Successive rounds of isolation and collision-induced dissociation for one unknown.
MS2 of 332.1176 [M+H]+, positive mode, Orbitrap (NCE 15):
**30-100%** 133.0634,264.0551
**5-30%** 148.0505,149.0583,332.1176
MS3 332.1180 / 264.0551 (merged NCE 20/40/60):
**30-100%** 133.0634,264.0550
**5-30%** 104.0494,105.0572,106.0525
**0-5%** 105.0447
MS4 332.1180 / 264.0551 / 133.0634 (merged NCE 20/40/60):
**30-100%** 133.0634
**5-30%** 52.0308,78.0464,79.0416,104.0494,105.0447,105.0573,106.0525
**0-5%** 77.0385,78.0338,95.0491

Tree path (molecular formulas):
C15H18N5O2S+, minus C5H8 gives C10H10N5O2S+, minus C3H3N2O2S gives C7H7N3+
Question: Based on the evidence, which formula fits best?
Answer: C15H17N5O2S
Question: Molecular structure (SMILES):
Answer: n1ccc(S(=O)(=O)Nc2cccc3cn[nH]c23)n1CC1CCC1
